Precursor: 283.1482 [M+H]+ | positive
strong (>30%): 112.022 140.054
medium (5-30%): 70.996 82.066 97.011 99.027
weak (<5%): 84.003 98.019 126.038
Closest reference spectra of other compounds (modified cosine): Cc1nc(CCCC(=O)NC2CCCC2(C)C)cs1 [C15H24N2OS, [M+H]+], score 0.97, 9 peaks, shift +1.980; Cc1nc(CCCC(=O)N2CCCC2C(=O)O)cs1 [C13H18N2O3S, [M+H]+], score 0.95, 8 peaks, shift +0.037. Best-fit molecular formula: C14H22N2O2S. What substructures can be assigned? amide, methoxy, thiazole. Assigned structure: COCC1CCC1NC(=O)CCCc1csc(C)n1. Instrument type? Bruker timsTOF Pro 2. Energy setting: 60 eV.
